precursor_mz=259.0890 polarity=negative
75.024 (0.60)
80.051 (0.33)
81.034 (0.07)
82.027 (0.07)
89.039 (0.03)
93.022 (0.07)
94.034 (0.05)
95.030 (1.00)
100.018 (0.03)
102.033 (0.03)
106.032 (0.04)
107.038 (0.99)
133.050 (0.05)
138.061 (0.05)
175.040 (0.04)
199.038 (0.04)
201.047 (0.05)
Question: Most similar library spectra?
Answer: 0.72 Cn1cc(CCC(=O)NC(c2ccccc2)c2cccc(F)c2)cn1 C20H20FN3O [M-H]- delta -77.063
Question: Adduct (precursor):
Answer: [M-H]-
Question: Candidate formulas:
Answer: C14H13FN2O2 (+0.7 ppm), C11H17ClF4 (+3.0 ppm), C9H14ClFN6 (+3.9 ppm), C12H18FO3P (-5.7 ppm), C7H18FN2O5P (+9.8 ppm); 23 CHNOPSFCl formulas within 10 ppm
Question: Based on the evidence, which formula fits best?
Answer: C14H13FN2O2
Question: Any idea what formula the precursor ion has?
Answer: C14H12FN2O2-
Question: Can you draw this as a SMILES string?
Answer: Cn1cc(C(=O)NCc2cccc(F)c2)ccc1=O
Question: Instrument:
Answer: Bruker timsTOF Pro 2
Question: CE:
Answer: 60 eV
Question: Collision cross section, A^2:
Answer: 162.8
